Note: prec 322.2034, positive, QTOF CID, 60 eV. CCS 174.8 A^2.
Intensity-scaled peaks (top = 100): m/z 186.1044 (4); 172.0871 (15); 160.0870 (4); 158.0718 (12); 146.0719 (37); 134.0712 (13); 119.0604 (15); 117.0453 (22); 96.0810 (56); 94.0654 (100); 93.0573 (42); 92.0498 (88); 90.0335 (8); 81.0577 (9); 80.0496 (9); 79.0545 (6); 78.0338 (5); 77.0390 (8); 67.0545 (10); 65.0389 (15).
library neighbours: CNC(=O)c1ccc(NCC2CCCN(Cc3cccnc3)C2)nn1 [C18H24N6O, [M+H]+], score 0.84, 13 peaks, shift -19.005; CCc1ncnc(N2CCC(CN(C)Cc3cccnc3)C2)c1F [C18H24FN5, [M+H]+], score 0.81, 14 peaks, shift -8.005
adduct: [M+H]+
neutral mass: 321.1953
formula: C19H23N5
fragments: 96.0810 C6H10N+; 94.0654 C6H8N+; 92.0498 C6H6N+
smiles: c1cnc(NCC2CCCN(Cc3cccnc3)C2)c(C#N)c1C
